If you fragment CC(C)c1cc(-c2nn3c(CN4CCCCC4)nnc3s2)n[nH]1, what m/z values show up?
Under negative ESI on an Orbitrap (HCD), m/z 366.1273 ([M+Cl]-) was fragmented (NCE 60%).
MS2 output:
MINOR (≤ 5 %): 133.051
MODERATE (5–30 %): 57.975 118.040 119.048 246.068 330.150
MAJOR (> 30 %): 134.072 148.075
